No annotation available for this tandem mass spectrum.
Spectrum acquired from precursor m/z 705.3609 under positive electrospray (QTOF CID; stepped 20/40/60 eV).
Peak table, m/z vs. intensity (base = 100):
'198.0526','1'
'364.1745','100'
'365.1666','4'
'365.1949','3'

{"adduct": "[2M+Na]+", "neutral_mass": "341.1852", "precursor_ion": "C36H46N10NaO4+", "fragments": "364.1745 C18H23N5NaO2+", "formula": "C18H23N5O2", "rdbe": "10", "groups": "amide; benzene ring; piperidine", "smiles": "CN(CC(=O)N1CCC(c2nncn2C)CC1)C(=O)c1ccccc1"}
